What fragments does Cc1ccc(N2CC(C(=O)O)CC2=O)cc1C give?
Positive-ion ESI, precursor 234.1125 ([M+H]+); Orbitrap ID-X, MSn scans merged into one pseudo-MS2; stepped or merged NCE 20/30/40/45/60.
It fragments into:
51.0229 13 C4H3+
65.0385 21
77.0385 12 C6H5+
79.0541 18
91.0541 48 C7H7+
95.0491 23
103.0542 8 C8H7+
105.0698 51 C8H9+
106.0776 7 C8H10+
107.0854 8 C8H11+
115.0541 4 C9H7+
119.0728 4 C8H9N+
134.0963 100 C9H12N+
158.0963 6 C11H12N+
188.1069 11 C12H14NO+
234.1123 41 C13H16NO3+
